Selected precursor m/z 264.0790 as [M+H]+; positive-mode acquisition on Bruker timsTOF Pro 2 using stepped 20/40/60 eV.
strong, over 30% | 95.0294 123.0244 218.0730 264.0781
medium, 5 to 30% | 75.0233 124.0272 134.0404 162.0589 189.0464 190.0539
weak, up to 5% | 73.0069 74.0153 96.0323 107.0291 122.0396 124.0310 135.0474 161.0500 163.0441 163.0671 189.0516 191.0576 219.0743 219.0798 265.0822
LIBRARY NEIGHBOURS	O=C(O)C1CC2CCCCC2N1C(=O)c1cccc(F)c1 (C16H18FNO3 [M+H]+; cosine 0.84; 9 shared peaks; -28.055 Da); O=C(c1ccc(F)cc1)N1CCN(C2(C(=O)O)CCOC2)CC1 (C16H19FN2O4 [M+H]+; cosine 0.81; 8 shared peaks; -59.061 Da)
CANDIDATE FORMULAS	C14H14ClNO2 (+1.6 ppm), C12H10FN3O3 (+4.2 ppm), C12H10F5N (-6.1 ppm), C9H14ClF4NO (+6.5 ppm), C15H9N3O2 (+8.5 ppm); 29 CHNOPSFCl formulas within 10 ppm
FORMULA	C12H10FN3O3
PRECURSOR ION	C12H11FN3O3+
SMILES	O=C(O)Cn1cc(NC(=O)c2ccccc2F)cn1
